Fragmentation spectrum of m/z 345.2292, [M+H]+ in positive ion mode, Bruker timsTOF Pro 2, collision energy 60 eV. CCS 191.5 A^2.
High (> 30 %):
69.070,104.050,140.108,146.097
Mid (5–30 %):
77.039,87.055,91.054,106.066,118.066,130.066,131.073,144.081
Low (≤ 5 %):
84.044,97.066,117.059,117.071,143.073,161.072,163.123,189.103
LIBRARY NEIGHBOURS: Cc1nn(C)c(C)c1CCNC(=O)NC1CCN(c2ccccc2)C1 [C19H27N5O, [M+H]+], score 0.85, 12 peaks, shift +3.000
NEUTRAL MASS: 344.2212
CANDIDATE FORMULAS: C12H28N10S (0.0 ppm), C19H28N4O2 (+2.0 ppm), C9H29FN10OS (-3.3 ppm); 24 CHNOPSFCl formulas within 10 ppm
FORMULA: C19H28N4O2
NAME: N-(2-{[(1-phenylpyrrolidin-3-yl)carbamoyl]amino}ethyl)cyclopentanecarboxamide
SMILES: O=C(NCCNC(=O)C1CCCC1)NC1CCN(c2ccccc2)C1
